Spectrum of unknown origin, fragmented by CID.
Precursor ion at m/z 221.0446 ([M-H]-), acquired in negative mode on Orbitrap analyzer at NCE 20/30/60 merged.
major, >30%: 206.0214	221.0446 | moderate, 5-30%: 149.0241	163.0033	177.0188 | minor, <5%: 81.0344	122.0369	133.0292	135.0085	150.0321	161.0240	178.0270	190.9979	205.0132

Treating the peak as [M-H]- leaves a neutral of 221.0446 + 1.0073 = 222.0519 Da.
Note: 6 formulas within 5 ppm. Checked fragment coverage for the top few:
C6H11ClN4O3 -0.4 ppm, 5%
C12H11FOS +1.9 ppm, 1%
C9H12F2O2S -3.3 ppm, 97%
C11H10O5 -4.3 ppm, 100%
C7H6F4N4 -4.4 ppm, 74%
Fragment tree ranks C11H10O5 first (-4.3 ppm, RDBE 7).
Fragment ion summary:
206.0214 C10H6O5-, loss of a methyl radical (CH3)
177.0188 C9H5O4-, loss of C2H4O
163.0033 C8H3O4-, loss of C3H6O
161.0240 C9H5O3-, loss of C2H4O2
149.0241 C8H5O3-, loss of C3H4O2
Substructures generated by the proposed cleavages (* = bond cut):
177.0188 *c1cc2cc(O)c(*)c(O)c2c(=O)o1
Name: Reticulol; Formula: C11H10O5; SMILES: COc1c(O)cc2cc(C)oc(=O)c2c1O
